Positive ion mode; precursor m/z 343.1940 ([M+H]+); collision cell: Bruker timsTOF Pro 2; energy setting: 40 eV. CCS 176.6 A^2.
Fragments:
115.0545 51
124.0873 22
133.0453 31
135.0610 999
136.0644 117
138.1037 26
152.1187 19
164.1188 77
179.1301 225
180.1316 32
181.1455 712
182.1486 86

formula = C19H23FN4O
smiles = CCc1nc(C2CCN(C(=O)C3CCc4cc(F)ccc43)CC2)n[nH]1
